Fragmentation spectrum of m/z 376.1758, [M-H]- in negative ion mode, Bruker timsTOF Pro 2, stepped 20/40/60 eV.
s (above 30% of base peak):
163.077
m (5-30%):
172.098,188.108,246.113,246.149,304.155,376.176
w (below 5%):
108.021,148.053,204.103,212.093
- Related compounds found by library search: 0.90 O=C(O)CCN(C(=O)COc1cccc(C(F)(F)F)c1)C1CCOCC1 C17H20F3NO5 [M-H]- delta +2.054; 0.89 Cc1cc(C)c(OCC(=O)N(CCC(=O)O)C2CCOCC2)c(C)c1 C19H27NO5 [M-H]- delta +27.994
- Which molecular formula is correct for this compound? C20H27NO6
- Major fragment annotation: 304.155 C17H22NO4-, 246.149 C15H20NO2-, 163.077 C10H11O2-
- Annotated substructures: carboxylic acid; amide; benzene ring
- Which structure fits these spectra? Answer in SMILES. CC1(C)Cc2cccc(OCC(=O)N(CCC(=O)O)C3CCOCC3)c2O1
